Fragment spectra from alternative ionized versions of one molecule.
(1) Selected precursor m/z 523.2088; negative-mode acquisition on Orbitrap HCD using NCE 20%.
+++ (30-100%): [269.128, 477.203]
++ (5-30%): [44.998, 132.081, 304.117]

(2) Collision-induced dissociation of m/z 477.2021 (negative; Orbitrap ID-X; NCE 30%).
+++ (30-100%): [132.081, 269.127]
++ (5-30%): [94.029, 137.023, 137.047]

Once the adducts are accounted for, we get 478.2106 from 523.2088 as [M+HCOO]-; 478.2094 from 477.2021 as [M-H]-.
Q: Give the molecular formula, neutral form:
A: C27H30N2O6
Q: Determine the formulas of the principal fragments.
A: from the [M-H]- precursor, 137.047 C7H7NO2-, 137.023 C7H5O3-, 132.081 C9H10N-, 94.029 C5H4NO-
Q: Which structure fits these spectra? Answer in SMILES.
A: COc1ccc(CCNC(=O)COc2coc(CN3c4ccccc4CC3C)cc2=O)cc1OC
